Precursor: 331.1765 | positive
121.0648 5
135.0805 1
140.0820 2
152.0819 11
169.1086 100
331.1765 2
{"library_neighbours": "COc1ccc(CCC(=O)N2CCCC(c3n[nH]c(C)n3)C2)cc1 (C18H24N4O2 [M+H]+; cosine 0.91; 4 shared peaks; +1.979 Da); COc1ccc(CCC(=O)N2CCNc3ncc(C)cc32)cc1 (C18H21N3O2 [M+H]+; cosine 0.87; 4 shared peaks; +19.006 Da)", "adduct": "[M+H]+", "candidate_formulas": "C17H22N4O3 (+0.1 ppm), C17H30O2S2 (+1.5 ppm), C14H26ClF3N2O (+2.0 ppm), C15H27N2O4P (-4.9 ppm); 22 CHNOPSFCl formulas within 5 ppm", "formula": "C17H22N4O3", "fragments": "169.1086 C7H13N4O+, 152.0819 C7H10N3O+, 121.0648 C8H9O+", "smiles": "C(Cc1ccccc1OC)C(=O)NCc1nnc2n1CCOCC2", "instrument": "Orbitrap ID-X", "collision_energy": "NCE 30"}
